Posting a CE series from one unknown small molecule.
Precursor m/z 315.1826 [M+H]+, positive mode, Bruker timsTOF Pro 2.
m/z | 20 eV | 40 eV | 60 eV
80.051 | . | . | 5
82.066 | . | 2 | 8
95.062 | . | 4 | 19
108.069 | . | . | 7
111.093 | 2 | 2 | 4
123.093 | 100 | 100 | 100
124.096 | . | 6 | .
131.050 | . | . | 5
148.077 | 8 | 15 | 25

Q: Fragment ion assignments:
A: 148.077 C9H10NO+; 123.093 C7H11N2+; 95.062 C5H7N2+
Q: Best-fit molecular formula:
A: C17H22N4O2
Q: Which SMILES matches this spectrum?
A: n1(C)cc(CNC(=O)C2NCCOc3ccccc32)c(CC)n1
